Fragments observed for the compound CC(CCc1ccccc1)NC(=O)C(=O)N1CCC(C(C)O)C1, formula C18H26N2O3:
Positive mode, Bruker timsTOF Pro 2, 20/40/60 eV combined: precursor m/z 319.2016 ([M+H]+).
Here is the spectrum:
peak_mz	height	Ion
68.0502	0.032	C4H6N+
70.0660	0.026	C4H8N+
79.0560	0.026	C6H7+
81.0717	0.054	C6H9+
91.0547	0.960	C7H7+
96.0817	0.043	C6H10N+
98.0971	1.000	C6H12N+
99.0802	0.042	C6H11O+
112.0766	0.028	C6H10NO+
124.0763	0.376	C7H10NO+
133.1015	0.109	C10H13+
142.0874	0.456	C7H12NO2+
169.0980	0.492	C8H13N2O2+
187.1092	0.287	C8H15N2O3+
301.1910	0.091	C18H25N2O2+
319.2014	0.567	C18H27N2O3+
